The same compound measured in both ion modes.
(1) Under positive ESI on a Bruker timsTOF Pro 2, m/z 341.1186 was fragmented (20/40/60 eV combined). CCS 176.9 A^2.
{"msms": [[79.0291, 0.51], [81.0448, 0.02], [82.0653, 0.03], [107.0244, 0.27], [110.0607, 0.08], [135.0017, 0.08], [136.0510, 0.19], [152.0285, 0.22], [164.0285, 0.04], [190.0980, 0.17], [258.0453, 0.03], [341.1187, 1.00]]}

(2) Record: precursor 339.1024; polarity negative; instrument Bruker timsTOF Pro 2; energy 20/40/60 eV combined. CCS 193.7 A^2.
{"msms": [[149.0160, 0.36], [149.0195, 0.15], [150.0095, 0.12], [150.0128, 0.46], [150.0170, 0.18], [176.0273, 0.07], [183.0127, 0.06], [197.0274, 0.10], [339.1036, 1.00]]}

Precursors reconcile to 340.1113 from 341.1186 as [M+H]+, 340.1097 from 339.1024 as [M-H]-.
1. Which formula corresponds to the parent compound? C16H16N6OS
2. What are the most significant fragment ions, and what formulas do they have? from the [M+H]+ precursor, 190.0980 C10H12N3O+; 152.0285 C6H6N3S+; 136.0510 C6H6N3O+; 107.0244 C5H3N2O+; 79.0291 C4H3N2+
3. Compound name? 1-(pyrazine-2-carbonyl)-N-{thieno[2,3-d]pyrimidin-4-yl}piperidin-4-amine
4. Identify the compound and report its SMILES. c1cc2c(NC3CCN(C(=O)c4cnccn4)CC3)ncnc2s1
